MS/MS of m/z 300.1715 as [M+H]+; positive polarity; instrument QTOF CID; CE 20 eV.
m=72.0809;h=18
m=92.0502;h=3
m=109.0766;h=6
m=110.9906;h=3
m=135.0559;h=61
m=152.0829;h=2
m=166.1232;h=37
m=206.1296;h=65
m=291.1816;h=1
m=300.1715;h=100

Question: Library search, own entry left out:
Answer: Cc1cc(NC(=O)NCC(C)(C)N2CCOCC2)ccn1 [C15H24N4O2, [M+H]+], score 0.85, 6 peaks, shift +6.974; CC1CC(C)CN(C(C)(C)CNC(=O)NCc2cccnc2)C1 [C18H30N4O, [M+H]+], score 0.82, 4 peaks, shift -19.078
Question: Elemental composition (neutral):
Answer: C17H21N3O2
Question: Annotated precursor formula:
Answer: C17H22N3O2+
Question: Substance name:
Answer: 1-(2-phenoxybutyl)-3-[(pyridin-3-yl)methyl]urea
Question: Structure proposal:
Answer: CCC(CNC(=O)NCc1cccnc1)Oc1ccccc1
